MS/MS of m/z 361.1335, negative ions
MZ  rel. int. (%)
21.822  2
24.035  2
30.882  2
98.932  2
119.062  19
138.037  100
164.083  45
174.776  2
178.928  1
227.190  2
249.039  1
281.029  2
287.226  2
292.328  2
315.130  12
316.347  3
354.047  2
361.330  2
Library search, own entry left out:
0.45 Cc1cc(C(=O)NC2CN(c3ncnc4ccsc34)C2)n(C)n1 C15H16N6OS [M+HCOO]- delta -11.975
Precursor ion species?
[M+HCOO]-
Q: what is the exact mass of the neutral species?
316.1358
Predicted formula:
C16H20N4OS
Molecular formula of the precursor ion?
C17H21N4O3S-
Product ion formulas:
164.083 C8H10N3O-, 138.037 C7H8NS-, 119.062 C7H7N2-
Resolved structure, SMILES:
O=C(NCc1nc2c(s1)CCCC2)C1CCc2cn[nH]c2C1
State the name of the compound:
N-[(4,5,6,7-tetrahydro-1,3-benzothiazol-2-yl)methyl]-4,5,6,7-tetrahydro-1H-indazole-6-carboxamide
Instrument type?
Bruker timsTOF Pro 2
Energy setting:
40 eV
Collision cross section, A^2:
184.5
